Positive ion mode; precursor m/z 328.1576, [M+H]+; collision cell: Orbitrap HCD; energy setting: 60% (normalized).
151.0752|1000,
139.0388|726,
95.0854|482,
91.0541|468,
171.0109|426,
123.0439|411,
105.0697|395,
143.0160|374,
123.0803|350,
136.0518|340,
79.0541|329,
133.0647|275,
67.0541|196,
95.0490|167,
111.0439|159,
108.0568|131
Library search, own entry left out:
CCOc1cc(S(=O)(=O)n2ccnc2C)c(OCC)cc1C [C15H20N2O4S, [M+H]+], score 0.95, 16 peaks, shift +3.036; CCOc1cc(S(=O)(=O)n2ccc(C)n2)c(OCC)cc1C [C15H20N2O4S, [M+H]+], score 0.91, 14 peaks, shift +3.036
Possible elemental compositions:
C16H25NO4S (-0.3 ppm), C14H19F2N5O2 (-1.1 ppm), C13H23F2NO6 (+3.0 ppm); 18 CHNOPSFCl formulas within 5 ppm
Give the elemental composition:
C16H25NO4S
Which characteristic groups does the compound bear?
sulfonamide, benzene ring
Candidate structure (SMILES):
CCOc1cc(S(=O)(=O)NC2CCCC2)c(OCC)cc1C
